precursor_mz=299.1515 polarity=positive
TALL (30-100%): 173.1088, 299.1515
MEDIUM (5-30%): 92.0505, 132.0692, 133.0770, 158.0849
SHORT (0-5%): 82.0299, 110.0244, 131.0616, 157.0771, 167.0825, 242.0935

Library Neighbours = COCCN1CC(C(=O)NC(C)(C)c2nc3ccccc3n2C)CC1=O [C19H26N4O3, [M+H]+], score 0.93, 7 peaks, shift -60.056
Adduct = [M+H]+
Candidate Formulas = C13H19FN4O3 (+0.4 ppm), C14H23N2O3P (-1.4 ppm), C16H18N4O2 (+4.2 ppm), C13H28ClO3P (-7.5 ppm), C11H16F2N8 (-8.0 ppm); 29 CHNOPSFCl formulas within 10 ppm
Formula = C16H18N4O2
Fragments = 173.1088 C11H13N2+, 158.0849 C10H10N2+, 157.0771 C10H9N2+, 133.0770 C8H9N2+, 132.0692 C8H8N2+, 110.0244 C5H4NO2+
Groups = amide, benzene ring, imidazole
Smiles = Cc1cc(C(=O)NC(C)(C)c2nc3ccccc3n2C)on1
Instrument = Bruker timsTOF Pro 2
Collision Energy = stepped 20/40/60 eV
Ccs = 173.2
